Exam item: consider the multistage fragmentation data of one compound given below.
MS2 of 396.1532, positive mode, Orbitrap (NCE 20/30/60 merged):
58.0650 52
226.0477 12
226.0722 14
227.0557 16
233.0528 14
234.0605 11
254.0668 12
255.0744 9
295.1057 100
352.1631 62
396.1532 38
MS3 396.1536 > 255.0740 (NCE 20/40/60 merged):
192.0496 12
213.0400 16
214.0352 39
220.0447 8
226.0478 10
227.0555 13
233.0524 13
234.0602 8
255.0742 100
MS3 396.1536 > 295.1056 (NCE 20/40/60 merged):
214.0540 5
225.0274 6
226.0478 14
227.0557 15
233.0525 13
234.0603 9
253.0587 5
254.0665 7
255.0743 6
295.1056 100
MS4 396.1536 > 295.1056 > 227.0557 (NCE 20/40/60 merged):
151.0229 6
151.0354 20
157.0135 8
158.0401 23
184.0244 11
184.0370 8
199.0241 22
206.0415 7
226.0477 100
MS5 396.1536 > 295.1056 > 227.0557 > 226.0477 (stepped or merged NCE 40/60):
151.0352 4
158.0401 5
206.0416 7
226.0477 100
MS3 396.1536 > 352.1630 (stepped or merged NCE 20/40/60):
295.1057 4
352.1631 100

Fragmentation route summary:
C19H21F3N3O3+ -(C7H11NO2)-> C12H10F3N2O+
C19H21F3N3O3+ -(C4H7NO2)-> C15H14F3N2O+ -(C4H6N)-> C11H8F3NO+ -(H)-> C11H7F3NO+
C19H21F3N3O3+ -(CO2)-> C18H21F3N3O+
adduct: [M+H]+
formula: C19H20F3N3O3
class: Quinoline carboxylic acids
smiles: c1(F)c(N2CC(C)NC(C)C2)c(F)c2c(c1F)c(=O)c(C(=O)O)cn2C1CC1
name: Orbifloxacin
